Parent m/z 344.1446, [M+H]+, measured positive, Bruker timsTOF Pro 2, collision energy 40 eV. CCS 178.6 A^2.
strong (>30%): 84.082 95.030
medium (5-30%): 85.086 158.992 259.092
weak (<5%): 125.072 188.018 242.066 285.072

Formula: C15H22FN3O3S
Groups: sulfonamide; urea; benzene ring; piperidine; aryl fluoride
Smiles: CC(C)NC(=O)N1CCCC(NS(=O)(=O)c2cccc(F)c2)C1
